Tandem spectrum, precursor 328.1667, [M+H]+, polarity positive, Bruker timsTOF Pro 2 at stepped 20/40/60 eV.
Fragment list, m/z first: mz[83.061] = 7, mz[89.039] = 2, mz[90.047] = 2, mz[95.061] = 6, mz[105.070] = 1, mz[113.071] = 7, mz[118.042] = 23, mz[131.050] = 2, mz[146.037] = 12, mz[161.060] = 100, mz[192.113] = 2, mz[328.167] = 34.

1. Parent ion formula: C18H22N3O3+
2. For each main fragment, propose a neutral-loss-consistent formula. 161.060 C10H9O2+, 118.042 C6H4N3+, 113.071 C5H9N2O+, 95.061 C5H7N2+, 83.061 C4H7N2+
3. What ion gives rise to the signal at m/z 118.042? C6H4N3+
4. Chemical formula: C18H21N3O3
5. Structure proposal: COc1ccc2oc(CNC3CCOC3c3ccnn3C)cc2c1
